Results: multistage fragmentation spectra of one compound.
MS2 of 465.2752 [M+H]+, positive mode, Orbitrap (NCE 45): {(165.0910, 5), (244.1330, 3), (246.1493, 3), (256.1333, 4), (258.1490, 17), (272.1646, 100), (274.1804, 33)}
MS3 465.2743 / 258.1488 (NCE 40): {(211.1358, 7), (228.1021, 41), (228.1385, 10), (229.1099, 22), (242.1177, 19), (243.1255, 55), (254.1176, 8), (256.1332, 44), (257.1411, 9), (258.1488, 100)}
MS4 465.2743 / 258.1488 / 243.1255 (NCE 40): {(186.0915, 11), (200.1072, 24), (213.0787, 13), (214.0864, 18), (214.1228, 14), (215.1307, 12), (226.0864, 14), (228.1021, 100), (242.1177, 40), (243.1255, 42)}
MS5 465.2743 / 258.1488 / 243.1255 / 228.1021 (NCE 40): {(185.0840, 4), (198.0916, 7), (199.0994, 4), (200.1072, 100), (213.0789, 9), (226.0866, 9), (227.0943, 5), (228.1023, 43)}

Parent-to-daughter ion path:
C28H37N2O4+, minus C12H17NO2 gives C16H20NO2+, minus CH3 gives C15H17NO2+, minus CH3 gives C14H14NO2+
Question: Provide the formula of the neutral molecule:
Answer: C28H36N2O4
Question: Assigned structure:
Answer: CCC1CN2CCc3cc(OC)c(OC)cc3C2CC1CC1=NCCc2cc(O)c(OC)cc21
Question: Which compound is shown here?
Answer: Psychotrine
